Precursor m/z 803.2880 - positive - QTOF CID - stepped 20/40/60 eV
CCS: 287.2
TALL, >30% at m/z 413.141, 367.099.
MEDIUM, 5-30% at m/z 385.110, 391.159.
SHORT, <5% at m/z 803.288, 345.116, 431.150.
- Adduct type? [2M+Na]+
- Based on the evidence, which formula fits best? C19H20F2N4O3
- Precursor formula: C38H40F4N8NaO6+
- What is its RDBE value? 11
